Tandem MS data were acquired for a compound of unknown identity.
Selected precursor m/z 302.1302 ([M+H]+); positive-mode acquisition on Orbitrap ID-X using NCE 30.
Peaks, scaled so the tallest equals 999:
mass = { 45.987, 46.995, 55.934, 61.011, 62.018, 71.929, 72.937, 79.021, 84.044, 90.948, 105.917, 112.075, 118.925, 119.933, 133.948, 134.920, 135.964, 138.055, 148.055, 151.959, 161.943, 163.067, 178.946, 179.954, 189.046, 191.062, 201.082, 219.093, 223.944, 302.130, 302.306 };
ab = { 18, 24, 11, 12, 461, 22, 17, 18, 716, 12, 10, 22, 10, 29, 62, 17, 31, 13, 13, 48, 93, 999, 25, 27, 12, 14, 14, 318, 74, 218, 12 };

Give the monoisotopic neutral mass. 301.1227. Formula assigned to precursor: C16H17FN3O2+. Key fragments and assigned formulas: 219.093 C12H12FN2O+, 163.067 C9H8FN2+, 84.044 C4H6NO+. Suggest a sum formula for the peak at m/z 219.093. C12H12FN2O+. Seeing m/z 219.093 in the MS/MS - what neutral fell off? C4H5NO. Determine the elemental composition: C16H16FN3O2. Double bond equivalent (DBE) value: 10. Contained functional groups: amide, lactam, benzene ring, pyridine, aryl fluoride. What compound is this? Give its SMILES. CC(C(=O)Nc1cnc2c(F)cccc2c1)C1CCC(=O)N1.
